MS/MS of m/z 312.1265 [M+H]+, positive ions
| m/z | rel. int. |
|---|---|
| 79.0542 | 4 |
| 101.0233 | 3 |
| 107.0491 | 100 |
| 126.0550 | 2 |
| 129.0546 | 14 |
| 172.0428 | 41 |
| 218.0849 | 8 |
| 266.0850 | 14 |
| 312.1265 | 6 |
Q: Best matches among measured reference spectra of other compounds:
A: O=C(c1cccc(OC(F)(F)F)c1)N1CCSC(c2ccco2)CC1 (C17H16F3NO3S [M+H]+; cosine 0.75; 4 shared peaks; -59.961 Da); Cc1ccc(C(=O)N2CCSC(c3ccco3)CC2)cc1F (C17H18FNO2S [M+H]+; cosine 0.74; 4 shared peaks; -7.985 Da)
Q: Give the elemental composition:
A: C15H21NO4S
Q: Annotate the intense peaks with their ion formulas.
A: 266.0850 C13H16NO3S+; 172.0428 C7H10NO2S+; 107.0491 C7H7O+
Q: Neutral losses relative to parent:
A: C2H6O (ethanol) to 266.0850
Q: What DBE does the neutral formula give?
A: 6
Q: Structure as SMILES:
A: C1CN(C(=O)CCC(=O)OCC)CCC(c2ccco2)S1
Q: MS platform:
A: Orbitrap ID-X
Q: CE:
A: 20% (normalized)
